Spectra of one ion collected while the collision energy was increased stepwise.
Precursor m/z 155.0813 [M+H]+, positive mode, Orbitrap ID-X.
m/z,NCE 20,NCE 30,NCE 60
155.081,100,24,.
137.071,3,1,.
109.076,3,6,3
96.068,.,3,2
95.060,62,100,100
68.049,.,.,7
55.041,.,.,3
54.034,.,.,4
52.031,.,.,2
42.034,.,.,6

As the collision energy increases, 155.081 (C7H11N2O2+) gives way to 95.060 (C5H7N2+) as the dominant ion.
Which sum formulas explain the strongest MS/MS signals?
95.060 C5H7N2+
Neutral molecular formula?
C7H10N2O2
Annotated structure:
Cn1nccc1CCC(=O)O
Title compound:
3-(1-methyl-1H-pyrazol-5-yl)propanoic acid
